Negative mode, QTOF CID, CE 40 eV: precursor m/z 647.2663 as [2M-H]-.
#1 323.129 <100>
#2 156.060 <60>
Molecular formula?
C13H20N6O2S
Q: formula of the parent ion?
C26H39N12O4S2-
Give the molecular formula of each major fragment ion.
323.129 C13H19N6O2S-; 156.060 C6H10N3S-
Tentative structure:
Cc1noc(C(C)(C)NC(=O)Nc2nnc(C(C)(C)C)s2)n1
Can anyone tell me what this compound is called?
1-(5-tert-butyl-1,3,4-thiadiazol-2-yl)-3-[2-(3-methyl-1,2,4-oxadiazol-5-yl)propan-2-yl]urea
